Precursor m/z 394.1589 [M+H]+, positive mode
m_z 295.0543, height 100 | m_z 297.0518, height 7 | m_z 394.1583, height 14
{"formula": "C22H23N3O2S", "fragments": "295.0543 C16H11N2O2S+", "smiles": "C1CCC(NC(=O)CSc2nc3ccccc3c(=O)n2-c2ccccc2)CC1", "name": "N-cyclohexyl-2-[(4-oxo-3-phenyl-3,4-dihydroquinazolin-2-yl)sulfanyl]acetamide", "instrument": "Bruker timsTOF Pro 2", "collision_energy": "20 eV", "ccs": "200.6"}
